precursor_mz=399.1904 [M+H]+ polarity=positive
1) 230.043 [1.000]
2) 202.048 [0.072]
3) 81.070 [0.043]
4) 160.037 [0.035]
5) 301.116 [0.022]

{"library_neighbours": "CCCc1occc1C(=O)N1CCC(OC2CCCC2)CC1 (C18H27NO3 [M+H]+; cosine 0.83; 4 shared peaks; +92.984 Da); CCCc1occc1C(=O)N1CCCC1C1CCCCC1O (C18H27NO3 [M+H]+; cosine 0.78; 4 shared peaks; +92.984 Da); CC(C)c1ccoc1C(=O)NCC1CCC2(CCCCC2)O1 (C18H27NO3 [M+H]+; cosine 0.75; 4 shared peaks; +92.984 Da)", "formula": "C20H25F3N2O3", "fragments": "230.043 C10H7F3NO2+; 202.048 C9H7F3NO+; 160.037 C7H5F3N+; 81.070 C6H9+", "smiles": "CC(=O)Nc1cc(C(=O)N2CC(C)(C)OC3(CCCC3)C2)cc(C(F)(F)F)c1", "instrument": "Bruker timsTOF Pro 2", "collision_energy": "40 eV", "ccs": "195.3"}
